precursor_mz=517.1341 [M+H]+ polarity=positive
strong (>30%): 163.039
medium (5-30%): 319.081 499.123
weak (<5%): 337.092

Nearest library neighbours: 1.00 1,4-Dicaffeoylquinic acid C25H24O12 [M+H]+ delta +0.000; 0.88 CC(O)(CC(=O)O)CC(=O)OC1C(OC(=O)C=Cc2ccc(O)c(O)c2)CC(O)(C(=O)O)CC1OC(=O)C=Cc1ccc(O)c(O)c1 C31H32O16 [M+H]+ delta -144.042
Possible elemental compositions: C25H24O12 (+0.1 ppm), C17H30FN4O7PS2 (-1.8 ppm), C15H26Cl2N8O8 (+3.4 ppm); 290 CHNOPSFCl formulas within 5 ppm
Give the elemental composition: C25H24O12
What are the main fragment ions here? 499.123 C25H23O11+, 319.081 C16H15O7+, 163.039 C9H7O3+
What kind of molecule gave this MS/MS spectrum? Alcohols and polyols
Which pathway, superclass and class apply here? Shikimates and Phenylpropanoids; Phenylpropanoids (C6-C3); Cinnamic acids and derivatives
Substructure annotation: carboxylic acid, ester, phenol, alcohol, benzene ring
Translate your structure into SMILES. C(=Cc1ccc(O)c(O)c1)C(=O)OC1CC(O)(C(=O)O)CC(OC(=O)C=Cc2ccc(O)c(O)c2)C1O
What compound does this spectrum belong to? Dicaffeoylquinic acid
Most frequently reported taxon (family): Asteraceae
Which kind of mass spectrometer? Orbitrap ID-X
CE: 20% (normalized)
